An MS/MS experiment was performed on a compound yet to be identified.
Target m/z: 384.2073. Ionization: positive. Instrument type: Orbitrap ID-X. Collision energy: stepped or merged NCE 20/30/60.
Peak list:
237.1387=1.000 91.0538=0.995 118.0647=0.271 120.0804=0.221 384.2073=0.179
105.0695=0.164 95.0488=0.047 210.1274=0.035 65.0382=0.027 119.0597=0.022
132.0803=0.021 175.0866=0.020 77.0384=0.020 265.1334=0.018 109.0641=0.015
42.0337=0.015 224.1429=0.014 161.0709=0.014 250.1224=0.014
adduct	[M+H]+
formula	C25H25N3O
smiles	CC(=NN1C(=O)CN(Cc2ccccc2)C1c1ccc(C)cc1)c1ccccc1
